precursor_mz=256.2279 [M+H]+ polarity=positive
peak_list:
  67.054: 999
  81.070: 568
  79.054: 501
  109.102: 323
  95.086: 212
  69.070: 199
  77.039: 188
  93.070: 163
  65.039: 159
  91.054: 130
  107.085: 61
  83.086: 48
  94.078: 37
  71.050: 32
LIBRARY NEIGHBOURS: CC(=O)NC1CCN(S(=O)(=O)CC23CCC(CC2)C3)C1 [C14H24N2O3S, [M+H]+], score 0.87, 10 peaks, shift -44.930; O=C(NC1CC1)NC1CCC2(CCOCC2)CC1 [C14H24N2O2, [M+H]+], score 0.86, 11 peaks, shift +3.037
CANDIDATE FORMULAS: C15H29NO2 (+3.1 ppm)
FORMULA: C15H29NO2
PRECURSOR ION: C15H30NO2+
SMILES: C1CC(C)CCC1(O)CNC(C)C1CCOCC1
INSTRUMENT: Bruker timsTOF Pro 2
COLLISION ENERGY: 60 eV
CCS: 163.0
